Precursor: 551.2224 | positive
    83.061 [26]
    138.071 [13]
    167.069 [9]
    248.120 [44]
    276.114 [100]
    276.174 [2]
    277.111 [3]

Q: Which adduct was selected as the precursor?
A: [2M+H]+
Q: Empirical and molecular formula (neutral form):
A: C14H14FN3O2
Q: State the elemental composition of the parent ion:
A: C28H29F2N6O4+
Q: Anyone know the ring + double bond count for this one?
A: 9
Q: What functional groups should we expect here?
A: lactam, nitrile, benzene ring, piperazine, aryl fluoride
Q: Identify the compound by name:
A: 3-{5-[(3-fluorophenyl)methyl]-3,6-dioxopiperazin-2-yl}propanenitrile
Q: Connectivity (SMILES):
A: N#CCCC1NC(=O)C(Cc2cccc(F)c2)NC1=O
Q: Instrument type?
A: Bruker timsTOF Pro 2
Q: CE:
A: 40 eV
Q: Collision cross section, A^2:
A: 220.9
